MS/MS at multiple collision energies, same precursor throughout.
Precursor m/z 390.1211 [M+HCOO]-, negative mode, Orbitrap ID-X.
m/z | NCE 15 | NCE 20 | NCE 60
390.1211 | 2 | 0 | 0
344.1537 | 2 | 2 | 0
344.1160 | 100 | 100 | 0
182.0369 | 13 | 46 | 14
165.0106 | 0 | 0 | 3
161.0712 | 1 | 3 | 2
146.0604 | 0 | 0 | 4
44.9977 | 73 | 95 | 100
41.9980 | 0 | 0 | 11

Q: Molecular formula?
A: C18H20ClN3O2
Q: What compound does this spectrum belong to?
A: 3-(3-chlorophenyl)-N-(2-methyl-3-oxo-2,3,5,6,7,8-hexahydrocinnolin-6-yl)propanamide
Q: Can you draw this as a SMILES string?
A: Cn1nc2c(cc1=O)CC(NC(=O)CCc1cccc(Cl)c1)CC2
